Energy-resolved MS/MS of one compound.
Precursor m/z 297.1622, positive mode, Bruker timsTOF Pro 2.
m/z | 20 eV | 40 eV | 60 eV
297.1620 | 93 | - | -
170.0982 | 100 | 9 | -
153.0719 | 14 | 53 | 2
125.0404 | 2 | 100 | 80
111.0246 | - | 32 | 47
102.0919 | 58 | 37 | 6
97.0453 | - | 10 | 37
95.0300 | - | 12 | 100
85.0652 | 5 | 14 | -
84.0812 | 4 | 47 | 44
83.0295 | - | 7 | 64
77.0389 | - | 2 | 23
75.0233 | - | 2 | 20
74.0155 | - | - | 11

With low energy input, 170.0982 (C9H13FNO+) is the prominent product ion; with high energy input, 95.0300 (C6H4F+) is.
Q: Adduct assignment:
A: [M+H]+
Q: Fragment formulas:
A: 170.0982 C9H13FNO+, 153.0719 C9H10FO+, 125.0404 C7H6FO+, 111.0246 C6H4FO+, 102.0919 C5H12NO+, 97.0453 C6H6F+, 95.0300 C6H4F+, 85.0652 C5H9O+
Q: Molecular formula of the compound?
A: C15H21FN2O3
Q: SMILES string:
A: CC(COc1ccc(F)cc1)NC(=O)NC1CCOC1C
Q: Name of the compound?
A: 1-[1-(4-fluorophenoxy)propan-2-yl]-3-(2-methyloxolan-3-yl)urea
